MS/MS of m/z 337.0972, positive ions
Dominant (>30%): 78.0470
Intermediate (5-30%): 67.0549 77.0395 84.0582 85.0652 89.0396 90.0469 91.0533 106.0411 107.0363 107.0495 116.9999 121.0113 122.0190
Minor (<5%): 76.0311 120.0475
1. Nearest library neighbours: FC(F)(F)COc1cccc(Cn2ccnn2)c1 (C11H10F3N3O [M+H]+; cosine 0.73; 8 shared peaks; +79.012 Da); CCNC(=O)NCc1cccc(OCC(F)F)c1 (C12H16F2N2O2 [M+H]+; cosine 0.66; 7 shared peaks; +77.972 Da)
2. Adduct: [M+H]+
3. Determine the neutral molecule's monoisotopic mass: 336.0892
4. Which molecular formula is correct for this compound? C14H16N4O4S
5. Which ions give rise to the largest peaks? 121.0113 C7H5S+; 90.0469 C7H6+; 78.0470 C6H6+
6. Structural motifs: nitro, thioether, benzene ring
7. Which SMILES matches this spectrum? O=c1[nH]nc(SCc2ccc([N+](=O)[O-])cc2)n1CC1CCCO1
8. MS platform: Bruker timsTOF Pro 2
9. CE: 60 eV
10. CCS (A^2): 173.5
